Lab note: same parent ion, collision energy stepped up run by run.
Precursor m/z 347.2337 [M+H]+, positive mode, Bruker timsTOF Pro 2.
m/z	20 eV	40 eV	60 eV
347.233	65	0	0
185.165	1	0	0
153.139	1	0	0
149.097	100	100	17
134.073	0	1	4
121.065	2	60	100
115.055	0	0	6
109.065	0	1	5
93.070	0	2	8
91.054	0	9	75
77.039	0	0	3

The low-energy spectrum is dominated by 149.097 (C10H13O+), the high-energy spectrum by 121.065 (C8H9O+).
1. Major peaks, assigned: 149.097 C10H13O+, 121.065 C8H9O+, 91.054 C7H7+
2. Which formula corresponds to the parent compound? C20H30N2O3
3. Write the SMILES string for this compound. COc1ccccc1C(C)(C)C(=O)N1CCN(C2CCCC2O)CC1
